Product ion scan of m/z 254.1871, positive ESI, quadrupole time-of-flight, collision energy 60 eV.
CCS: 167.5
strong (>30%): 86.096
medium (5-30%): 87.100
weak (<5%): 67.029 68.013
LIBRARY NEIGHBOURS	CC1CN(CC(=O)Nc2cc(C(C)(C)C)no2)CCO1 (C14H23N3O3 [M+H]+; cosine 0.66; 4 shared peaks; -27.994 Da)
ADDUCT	[M+H]+
NEUTRAL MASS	253.1790
CANDIDATE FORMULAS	C10H24FN3O3 (-1.4 ppm), C13H23N3O2 (+3.1 ppm), C8H24ClN7 (+6.5 ppm)
FORMULA	C13H23N3O2
PRECURSOR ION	C13H24N3O2+
FRAGMENTS	86.096 C5H12N+, 68.013 C3H2NO+
SMILES	CCN(CC)CC(=O)Nc1cc(C(C)(C)C)no1
